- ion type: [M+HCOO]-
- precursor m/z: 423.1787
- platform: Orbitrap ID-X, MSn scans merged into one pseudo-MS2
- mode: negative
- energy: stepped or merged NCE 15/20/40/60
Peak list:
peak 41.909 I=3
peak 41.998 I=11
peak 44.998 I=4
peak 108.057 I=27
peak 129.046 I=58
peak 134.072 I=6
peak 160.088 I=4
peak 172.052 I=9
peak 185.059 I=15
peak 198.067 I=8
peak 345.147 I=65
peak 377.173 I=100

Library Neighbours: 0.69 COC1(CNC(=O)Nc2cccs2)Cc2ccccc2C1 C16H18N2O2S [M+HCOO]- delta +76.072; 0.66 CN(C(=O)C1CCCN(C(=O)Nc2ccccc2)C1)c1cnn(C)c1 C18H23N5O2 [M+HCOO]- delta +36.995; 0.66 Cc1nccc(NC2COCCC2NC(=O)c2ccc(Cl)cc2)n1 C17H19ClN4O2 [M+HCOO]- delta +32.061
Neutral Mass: 378.1804
Formula: C20H22N6O2
Fragments: 377.173 C20H21N6O2-, 345.147 C19H17N6O-, 185.059 C10H7N3O-, 129.046 C8H5N2-, 108.057 C5H6N3-
Smiles: COC1CC(CNC(=O)c2cnc3cnccc3c2)N(c2cc(C)ncn2)C1
